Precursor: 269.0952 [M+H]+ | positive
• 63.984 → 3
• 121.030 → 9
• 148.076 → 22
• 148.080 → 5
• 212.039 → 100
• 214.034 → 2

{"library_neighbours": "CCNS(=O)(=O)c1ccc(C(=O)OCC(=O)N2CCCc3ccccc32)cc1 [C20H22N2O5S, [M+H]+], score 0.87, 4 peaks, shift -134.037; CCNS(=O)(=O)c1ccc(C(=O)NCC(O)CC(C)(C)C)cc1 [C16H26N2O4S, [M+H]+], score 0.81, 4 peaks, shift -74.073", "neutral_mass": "268.0882", "formula": "C12H16N2O3S", "fragments": "212.039 C9H10NO3S+; 148.076 C9H10NO+", "smiles": "CCNS(=O)(=O)c1ccc(C(=O)NC2CC2)cc1", "name": "N-cyclopropyl-4-(ethylsulfamoyl)benzamide", "instrument": "Bruker timsTOF Pro 2", "collision_energy": "20 eV", "ccs": "165.6"}
